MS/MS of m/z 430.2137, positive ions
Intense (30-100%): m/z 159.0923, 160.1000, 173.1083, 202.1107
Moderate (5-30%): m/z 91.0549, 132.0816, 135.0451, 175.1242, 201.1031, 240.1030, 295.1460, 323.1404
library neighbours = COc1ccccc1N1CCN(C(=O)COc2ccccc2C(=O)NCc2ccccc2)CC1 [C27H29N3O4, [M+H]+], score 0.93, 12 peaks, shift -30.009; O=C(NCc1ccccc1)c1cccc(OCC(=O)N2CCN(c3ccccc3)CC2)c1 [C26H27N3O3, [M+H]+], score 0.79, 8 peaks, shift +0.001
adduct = [M+H]+
candidate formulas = C26H27N3O3 (+2.8 ppm), C13H29ClF5N7O (+5.1 ppm), C15H29F2N5O7 (+6.8 ppm); 113 CHNOPSFCl formulas within 10 ppm
formula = C26H27N3O3
smiles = c1ccccc1N1CCN(C(=O)COc2ccccc2C(=O)NCc2ccccc2)CC1
instrument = Bruker timsTOF Pro 2
collision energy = 40 eV
ccs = 213.7
